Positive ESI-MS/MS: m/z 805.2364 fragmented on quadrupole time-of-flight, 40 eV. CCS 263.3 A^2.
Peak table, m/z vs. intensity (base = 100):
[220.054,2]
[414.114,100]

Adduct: [2M+Na]+
Neutral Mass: 391.1231
Formula: C20H19F2NO5
Groups: carboxylic acid, amide, benzene ring, aryl fluoride
Smiles: O=C(O)CCN(Cc1cccc(F)c1F)C(=O)Cc1ccc2c(c1)OCCO2
